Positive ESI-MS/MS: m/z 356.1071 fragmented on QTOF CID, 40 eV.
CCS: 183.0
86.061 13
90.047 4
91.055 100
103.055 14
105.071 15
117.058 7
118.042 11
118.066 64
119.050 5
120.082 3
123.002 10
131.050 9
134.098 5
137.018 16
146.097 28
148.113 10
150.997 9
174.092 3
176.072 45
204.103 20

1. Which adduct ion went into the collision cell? [M+H]+
2. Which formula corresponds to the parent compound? C18H17N3O3S
3. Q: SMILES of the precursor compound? CCN1C(=O)COC(c2nc(-c3cccs3)no2)C1c1ccccc1
